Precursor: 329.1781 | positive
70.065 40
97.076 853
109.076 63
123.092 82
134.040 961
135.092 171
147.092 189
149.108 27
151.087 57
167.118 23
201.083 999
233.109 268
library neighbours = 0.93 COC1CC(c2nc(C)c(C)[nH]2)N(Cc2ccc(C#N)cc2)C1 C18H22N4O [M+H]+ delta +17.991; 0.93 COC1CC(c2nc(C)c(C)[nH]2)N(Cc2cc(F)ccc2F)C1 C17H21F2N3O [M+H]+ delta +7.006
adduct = [M+H]+
neutral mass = 328.1699
formula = C18H21FN4O
fragments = 233.109 C13H14FN2O+, 201.083 C12H10FN2+, 147.092 C9H11N2+, 134.040 C8H5FN+, 97.076 C5H9N2+
smiles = COC1CC(c2nc(C)c(C)[nH]2)N(Cc2ccc(C#N)c(F)c2)C1
instrument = Bruker timsTOF Pro 2
collision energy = 40 eV
ccs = 173.1
